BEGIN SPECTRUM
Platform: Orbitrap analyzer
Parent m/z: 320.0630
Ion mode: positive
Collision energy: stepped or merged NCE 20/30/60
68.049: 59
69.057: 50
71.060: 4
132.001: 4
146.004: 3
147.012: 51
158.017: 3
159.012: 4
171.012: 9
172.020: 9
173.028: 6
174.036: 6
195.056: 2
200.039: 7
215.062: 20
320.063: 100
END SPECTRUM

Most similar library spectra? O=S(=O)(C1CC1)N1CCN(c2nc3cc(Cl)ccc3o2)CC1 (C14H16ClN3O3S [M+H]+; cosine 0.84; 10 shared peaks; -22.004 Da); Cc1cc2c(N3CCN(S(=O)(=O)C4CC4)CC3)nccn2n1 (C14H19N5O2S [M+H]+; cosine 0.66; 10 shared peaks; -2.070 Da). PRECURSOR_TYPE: [M+H]+. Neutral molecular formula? C12H15ClFN3O2S. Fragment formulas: 200.039 C8H8ClFN3+, 173.028 C7H7ClFN2+, 171.012 C7H5ClFN2+, 159.012 C6H5ClFN2+, 147.012 C5H5ClFN2+, 132.001 C5H4ClFN+, 69.057 C4H7N+, 68.049 C4H6N+. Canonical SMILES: C1CN(c2ncc(Cl)cc2F)CCN1S(=O)(=O)C1CC1.
